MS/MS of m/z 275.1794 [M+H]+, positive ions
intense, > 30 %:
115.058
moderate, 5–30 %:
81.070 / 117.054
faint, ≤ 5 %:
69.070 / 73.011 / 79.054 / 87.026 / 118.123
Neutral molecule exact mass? 274.1715. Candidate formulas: C21H22 (-0.1 ppm), C13H23F5 (+0.5 ppm), C13H26N2O2S (+2.3 ppm); 9 CHNOPSFCl formulas within 10 ppm. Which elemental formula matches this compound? C13H26N2O2S. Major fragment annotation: 115.058 C6H11S+; 81.070 C6H9+; 69.070 C5H9+. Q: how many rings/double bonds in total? 2. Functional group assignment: methoxy; urea; thioether. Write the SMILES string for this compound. COCC(NC(=O)NCC1(C)CCCS1)C(C)C. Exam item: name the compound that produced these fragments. 3-(1-methoxy-3-methylbutan-2-yl)-1-[(2-methylthiolan-2-yl)methyl]urea. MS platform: Bruker timsTOF Pro 2. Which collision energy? 40 eV. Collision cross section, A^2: 163.4.
